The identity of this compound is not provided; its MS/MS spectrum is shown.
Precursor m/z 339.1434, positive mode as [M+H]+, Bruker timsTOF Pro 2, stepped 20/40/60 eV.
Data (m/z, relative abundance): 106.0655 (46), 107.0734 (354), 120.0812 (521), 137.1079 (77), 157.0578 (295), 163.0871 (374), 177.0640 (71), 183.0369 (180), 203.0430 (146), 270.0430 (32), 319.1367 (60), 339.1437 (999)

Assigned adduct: [M+H]+. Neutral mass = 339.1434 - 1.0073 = 338.1361 Da.
For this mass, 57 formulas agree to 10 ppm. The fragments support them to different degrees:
C13H18F4N4O2 -1.4 ppm, 87%
C16H17F3N4O +2.0 ppm, 99%
C14H22F3N2O2P -2.9 ppm, 87%
C12H24FN4O2PS +5.8 ppm, 80%
The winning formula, C16H17F3N4O, shows a +2.0 ppm deviation and RDBE 9.
Observed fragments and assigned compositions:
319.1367 C16H17F2N4O+, loss of hydrogen fluoride (FH)
203.0430 C8H6F3N2O+, loss of C8H12N2
183.0369 C8H5F2N2O+, loss of C8H13FN2
177.0640 C7H8F3N2+, loss of C9H10N2O
163.0871 C9H11N2O+, loss of C7H7F3N2
120.0812 C8H10N+, loss of C8H8F3N3O
106.0655 C7H8N+, loss of C9H10F3N3O
Annotation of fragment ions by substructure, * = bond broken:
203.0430 *C(=O)Nc1cnc(C(F)(F)F)c(C)c1
177.0640 *Nc1cnc(C(F)(F)F)c(C)c1
163.0871 *C(=O)NCCc1cccnc1C
120.0812 *CCc1cccnc1C
The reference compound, Cc1cc(NC(=O)NCCc2cccnc2C)cnc1C(F)(F)F, has the formula C16H17F3N4O.
